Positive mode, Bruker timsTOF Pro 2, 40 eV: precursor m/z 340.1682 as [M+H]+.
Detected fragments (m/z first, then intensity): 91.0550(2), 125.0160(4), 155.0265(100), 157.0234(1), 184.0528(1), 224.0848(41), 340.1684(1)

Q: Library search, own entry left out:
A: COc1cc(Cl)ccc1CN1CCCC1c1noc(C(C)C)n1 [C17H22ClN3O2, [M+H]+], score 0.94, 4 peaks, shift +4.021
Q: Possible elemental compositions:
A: C10H26N7O2PS (+0.9 ppm), C18H26ClNO3 (+2.4 ppm), C16H28ClF2NS (+3.0 ppm), C7H21F4N9S (+9.6 ppm); 44 CHNOPSFCl formulas within 10 ppm
Q: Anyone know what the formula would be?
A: C18H26ClNO3
Q: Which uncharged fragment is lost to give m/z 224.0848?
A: C6H12O2
Q: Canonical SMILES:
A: COc1ccc(Cl)c(CN2CCCC2C2COCCC2(C)O)c1
